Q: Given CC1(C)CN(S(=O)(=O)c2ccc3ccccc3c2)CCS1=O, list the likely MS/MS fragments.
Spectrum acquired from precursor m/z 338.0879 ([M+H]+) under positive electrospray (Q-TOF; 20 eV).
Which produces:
large, 30-100%: 262.090 [C14H16NO2S+] 147.072 [C6H13NOS+] 338.088 [C16H20NO3S2+] 163.067 [C6H13NO2S+]. medium, 5-30%: 191.017 [C10H7O2S+] 84.082 [C5H10N+] 146.064 [C6H12NOS+] 175.023 [C10H7OS+]. small, 0-5%: 220.042 [C11H10NO2S+] 127.055 [C10H7+] 181.102 182.109 145.057 [C6H11NOS+] 245.065 [C14H13O2S+].
Collision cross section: 173.3
